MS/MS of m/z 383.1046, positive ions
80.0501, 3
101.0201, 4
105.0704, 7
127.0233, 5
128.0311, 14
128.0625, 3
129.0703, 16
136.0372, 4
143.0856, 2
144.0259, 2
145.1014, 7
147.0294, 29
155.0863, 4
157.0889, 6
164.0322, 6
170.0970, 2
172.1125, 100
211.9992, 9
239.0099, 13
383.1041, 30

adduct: [M+H]+
candidate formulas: C18H17F3N2O2S (+2.7 ppm), C10H14ClF3N10O (-5.1 ppm), C10H16F6N6OS (-9.8 ppm); 174 CHNOPSFCl formulas within 10 ppm
formula: C18H17F3N2O2S
fragments: 172.1125 C12H14N+, 129.0703 C10H9+, 128.0311 C6H4F2N+
smiles: c1nc(C(F)(F)F)ccc1S(=O)(=O)N1CC=C(c2cccc(C)c2)CC1
instrument: Bruker timsTOF Pro 2
collision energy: stepped 20/40/60 eV
ccs: 179.7
